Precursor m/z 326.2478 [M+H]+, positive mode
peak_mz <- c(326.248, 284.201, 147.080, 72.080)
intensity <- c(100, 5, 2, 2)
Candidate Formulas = C22H31NO (-0.1 ppm), C14H33ClFN5 (-1.0 ppm), C17H31F4N (+3.9 ppm); 6 CHNOPSFCl formulas within 5 ppm
Formula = C22H31NO
Precursor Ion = C22H32NO+
Rdbe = 8
Class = Diphenylmethanes
Smiles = Cc1ccc(O)c(C(CCN(C(C)C)C(C)C)c2ccccc2)c1
Name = tolterodine
Instrument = Orbitrap ID-X
Collision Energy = 20% (normalized)
